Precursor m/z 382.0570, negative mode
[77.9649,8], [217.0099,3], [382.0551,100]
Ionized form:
[M-H]-
So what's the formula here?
C12H21N3O5S3
Fragment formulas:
77.9649 NO2S-
Structure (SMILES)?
CCNC1CN(CCCOC)S(=O)(=O)c2sc(S(N)(=O)=O)cc21
Exam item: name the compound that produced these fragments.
Brinzolamide
MS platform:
Orbitrap ID-X
Which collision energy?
NCE 20
